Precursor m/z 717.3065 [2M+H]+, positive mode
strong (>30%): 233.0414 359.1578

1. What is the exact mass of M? 358.1493
2. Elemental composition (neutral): C20H20F2N2O2
3. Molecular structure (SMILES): O=C(c1ccc(Oc2ccc(F)cc2F)cc1)N1C2CCNCC1CC2
4. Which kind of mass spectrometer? Bruker timsTOF Pro 2
5. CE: 60 eV
6. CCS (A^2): 269.1
